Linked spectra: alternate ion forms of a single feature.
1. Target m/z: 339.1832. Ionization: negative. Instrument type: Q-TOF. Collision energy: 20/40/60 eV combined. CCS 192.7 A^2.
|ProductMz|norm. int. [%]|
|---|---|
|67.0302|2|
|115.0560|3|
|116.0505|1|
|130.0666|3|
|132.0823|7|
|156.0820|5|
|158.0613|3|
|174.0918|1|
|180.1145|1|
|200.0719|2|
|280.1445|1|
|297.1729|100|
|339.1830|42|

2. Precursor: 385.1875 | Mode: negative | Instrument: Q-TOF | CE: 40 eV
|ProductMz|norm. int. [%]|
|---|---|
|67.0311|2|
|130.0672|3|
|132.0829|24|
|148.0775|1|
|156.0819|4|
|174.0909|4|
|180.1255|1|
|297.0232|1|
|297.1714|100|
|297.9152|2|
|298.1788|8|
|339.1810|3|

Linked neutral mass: 340.1905 from 339.1832 as [M-H]-; 340.1893 from 385.1875 as [M+HCOO]-
Deduce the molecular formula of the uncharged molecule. C19H24N4O2. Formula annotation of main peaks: from the [M+HCOO]- precursor, 297.1714 C17H21N4O-; 156.0819 C11H10N-; 132.0829 C9H10N-; 130.0672 C9H8N-. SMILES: CC(=O)N1Cc2ccccc2CC1C(=O)NCC(C)Cn1cccn1.
